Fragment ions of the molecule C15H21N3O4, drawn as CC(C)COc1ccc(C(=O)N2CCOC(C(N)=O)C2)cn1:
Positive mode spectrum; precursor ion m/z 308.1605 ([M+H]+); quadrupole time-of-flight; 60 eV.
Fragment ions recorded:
Mass       RA         assignment
86.061     27         C4H8NO+
94.030     55         C5H4NO+
122.024    100        C6H4NO2+
131.082    4          C5H11N2O2+
